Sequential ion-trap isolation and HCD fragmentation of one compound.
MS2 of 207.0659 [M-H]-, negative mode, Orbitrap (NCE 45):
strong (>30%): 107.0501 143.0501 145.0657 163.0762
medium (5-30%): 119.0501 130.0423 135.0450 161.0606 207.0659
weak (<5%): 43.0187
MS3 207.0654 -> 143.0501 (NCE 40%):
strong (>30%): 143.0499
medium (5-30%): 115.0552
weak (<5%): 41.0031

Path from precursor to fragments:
C11H11O4- -(CH4O3)-> C10H7O-
Formula: C11H12O4
Smiles: O=C(O)c1ccc2c(c1O)CCCC2O
